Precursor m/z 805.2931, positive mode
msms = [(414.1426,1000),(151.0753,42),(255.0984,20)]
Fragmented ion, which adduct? [2M+Na]+
From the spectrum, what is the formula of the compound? C22H21N3O4
Any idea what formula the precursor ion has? C44H42N6NaO8+
Can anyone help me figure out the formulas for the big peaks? 414.1426 C22H21N3NaO4+, 151.0753 C9H11O2+
Deduced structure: COc1cccc(Cn2nccc2NC(=O)C2=Cc3ccccc3OC2)c1OC
Structure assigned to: N-{1-[(2,3-dimethoxyphenyl)methyl]-1H-pyrazol-5-yl}-2H-chromene-3-carboxamide
Which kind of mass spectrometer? Bruker timsTOF Pro 2
Collision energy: 40 eV
CCS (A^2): 268.8
